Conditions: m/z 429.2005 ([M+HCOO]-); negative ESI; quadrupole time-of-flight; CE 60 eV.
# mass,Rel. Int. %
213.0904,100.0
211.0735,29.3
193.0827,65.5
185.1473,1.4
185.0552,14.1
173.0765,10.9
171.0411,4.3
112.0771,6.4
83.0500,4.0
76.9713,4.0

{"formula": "C20H27F3N2O2", "smiles": "O=C(NCC1(c2cccc(C(F)(F)F)c2)CCCC1)N1CCCC(CO)C1"}
